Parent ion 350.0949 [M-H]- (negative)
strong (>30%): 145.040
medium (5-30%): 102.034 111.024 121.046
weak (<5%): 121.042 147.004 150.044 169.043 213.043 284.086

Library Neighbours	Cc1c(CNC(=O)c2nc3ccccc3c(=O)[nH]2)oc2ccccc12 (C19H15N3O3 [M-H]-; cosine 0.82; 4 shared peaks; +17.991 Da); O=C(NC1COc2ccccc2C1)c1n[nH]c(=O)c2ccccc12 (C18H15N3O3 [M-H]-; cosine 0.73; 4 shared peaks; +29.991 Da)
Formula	C19H14FN3O3
Rdbe	14
Groups	amide; benzene ring; furan; pyrimidine; aryl fluoride
Smiles	Cc1c(CNC(=O)c2nc3ccccc3c(=O)[nH]2)oc2ccc(F)cc12
Instrument	Bruker timsTOF Pro 2
Collision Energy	60 eV
Ccs	263.7
